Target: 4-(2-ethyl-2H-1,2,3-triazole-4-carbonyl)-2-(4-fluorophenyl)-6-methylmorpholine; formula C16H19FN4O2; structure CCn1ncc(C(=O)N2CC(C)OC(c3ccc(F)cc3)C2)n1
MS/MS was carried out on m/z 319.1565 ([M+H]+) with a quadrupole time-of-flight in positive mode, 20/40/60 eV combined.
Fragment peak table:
86.0607  36
96.0200  504
103.0553  71
109.0455  110
123.0615  97
124.0517  999
136.0570  60
146.0532  66
148.0569  58
149.0694  35
150.0726  33
161.0724  49
178.1038  705
181.1094  147
182.0967  59
190.0788  61
218.1100  144
275.1674  36
301.1474  238
319.1575  494
CCS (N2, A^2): 176.8
